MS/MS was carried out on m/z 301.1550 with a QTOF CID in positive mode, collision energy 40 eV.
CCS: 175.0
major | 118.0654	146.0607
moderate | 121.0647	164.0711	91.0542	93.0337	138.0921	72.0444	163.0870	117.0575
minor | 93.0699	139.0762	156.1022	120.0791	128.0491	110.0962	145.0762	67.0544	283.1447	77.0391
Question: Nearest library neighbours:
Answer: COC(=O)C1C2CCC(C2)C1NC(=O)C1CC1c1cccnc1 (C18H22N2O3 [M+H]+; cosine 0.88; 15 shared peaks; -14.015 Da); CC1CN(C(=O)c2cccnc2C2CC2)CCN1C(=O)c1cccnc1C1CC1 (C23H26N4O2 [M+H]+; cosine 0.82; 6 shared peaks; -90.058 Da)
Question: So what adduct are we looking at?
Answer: [M+H]+
Question: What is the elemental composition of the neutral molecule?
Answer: C17H20N2O3
Question: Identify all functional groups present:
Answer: carboxylic acid; amide; pyridine
Question: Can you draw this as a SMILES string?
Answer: O=C(NC1C2CCC(C2)C1C(=O)O)C1CC1c1cccnc1
